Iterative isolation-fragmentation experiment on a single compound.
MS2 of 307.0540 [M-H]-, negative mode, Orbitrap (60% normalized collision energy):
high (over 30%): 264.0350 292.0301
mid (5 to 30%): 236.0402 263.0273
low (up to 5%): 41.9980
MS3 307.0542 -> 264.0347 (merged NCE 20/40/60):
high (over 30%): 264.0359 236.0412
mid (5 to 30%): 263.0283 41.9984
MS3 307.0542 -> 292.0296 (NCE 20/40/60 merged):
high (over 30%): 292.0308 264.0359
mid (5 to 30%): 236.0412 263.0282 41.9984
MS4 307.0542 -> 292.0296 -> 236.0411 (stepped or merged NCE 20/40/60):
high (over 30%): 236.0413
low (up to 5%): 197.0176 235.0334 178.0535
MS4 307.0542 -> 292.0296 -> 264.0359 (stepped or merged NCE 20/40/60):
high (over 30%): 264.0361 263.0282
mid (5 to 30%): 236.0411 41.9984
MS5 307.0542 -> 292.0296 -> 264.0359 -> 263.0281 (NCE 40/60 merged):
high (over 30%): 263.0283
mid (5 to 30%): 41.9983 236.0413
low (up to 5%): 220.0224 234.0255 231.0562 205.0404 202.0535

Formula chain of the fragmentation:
C17H11N2O2S- -(C2H3O)-> C15H8N2OS-
C17H11N2O2S- -(CH3)-> C16H8N2O2S- -(C2O2)-> C14H8N2S-
C17H11N2O2S- -(CH3)-> C16H8N2O2S- -(CO)-> C15H8N2OS- -(H)-> C15H7N2OS-
FORMULA	C17H12N2O2S
SMILES	COc1cccc(-c2cc(-c3cccs3)c(C#N)c(=O)[nH]2)c1
